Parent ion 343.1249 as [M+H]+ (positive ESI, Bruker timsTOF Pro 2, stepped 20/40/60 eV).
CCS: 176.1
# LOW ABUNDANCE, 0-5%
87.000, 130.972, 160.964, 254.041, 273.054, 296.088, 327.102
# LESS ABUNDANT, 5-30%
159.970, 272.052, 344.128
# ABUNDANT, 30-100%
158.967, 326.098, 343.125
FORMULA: C16H23ClN2O2S
SMILES: N1(C(=O)c2scc(C)c2Cl)CCC(C2CC(N)CCO2)CC1
